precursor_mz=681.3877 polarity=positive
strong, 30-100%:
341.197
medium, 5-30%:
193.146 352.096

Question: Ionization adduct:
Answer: [2M+H]+
Question: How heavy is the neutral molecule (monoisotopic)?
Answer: 340.1899
Question: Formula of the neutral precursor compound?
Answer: C19H24N4O2
Question: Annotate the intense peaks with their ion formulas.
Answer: 341.197 C19H25N4O2+, 193.146 C10H17N4+
Question: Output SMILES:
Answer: COc1cccc(CC(=O)N2CCN(c3ncc(C)c(C)n3)CC2)c1
Question: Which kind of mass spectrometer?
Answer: Bruker timsTOF Pro 2
Question: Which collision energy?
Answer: 40 eV
Question: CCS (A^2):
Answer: 260.9
